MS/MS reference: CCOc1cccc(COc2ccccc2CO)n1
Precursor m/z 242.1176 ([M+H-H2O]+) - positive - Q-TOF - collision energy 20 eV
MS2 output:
80.0498  6 [C5H6N+] / 93.0707  2 [C7H9+] / 108.0453  11 [C6H6NO+] / 136.0767  80 [C8H10NO+] / 186.0922  2 [C12H12NO+] / 196.0760  6 [C13H10NO+] / 214.0870  64 [C13H12NO2+] / 242.1182  100 [C15H16NO2+]
CCS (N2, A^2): 149.7
